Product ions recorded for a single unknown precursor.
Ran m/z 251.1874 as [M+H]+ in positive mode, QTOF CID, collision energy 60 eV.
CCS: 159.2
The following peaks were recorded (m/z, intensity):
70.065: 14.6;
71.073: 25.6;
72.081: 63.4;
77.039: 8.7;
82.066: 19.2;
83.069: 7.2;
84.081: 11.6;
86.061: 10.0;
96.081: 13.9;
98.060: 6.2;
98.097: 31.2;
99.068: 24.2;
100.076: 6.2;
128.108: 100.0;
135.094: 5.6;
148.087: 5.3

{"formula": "C13H22N4O", "smiles": "CC1COCCN(Cc2nnc(C3CC3)n2C)C1"}
